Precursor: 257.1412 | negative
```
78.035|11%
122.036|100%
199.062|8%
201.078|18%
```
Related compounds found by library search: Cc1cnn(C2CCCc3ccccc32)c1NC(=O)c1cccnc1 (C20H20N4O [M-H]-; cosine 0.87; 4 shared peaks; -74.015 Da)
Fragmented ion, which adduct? [M-H]-
What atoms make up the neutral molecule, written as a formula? C14H18N4O
Q: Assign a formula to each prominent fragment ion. 201.078 C10H9N4O-; 199.062 C10H7N4O-; 122.036 C5H4N3O-; 78.035 C5H4N-
Best-matching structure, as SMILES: Cc1cc(NC(=O)c2cccnc2)n(C(C)(C)C)n1
Common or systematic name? N-(1-tert-butyl-3-methyl-1H-pyrazol-5-yl)pyridine-3-carboxamide
Which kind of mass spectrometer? Bruker timsTOF Pro 2
Energy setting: 40 eV
Collision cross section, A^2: 164.8
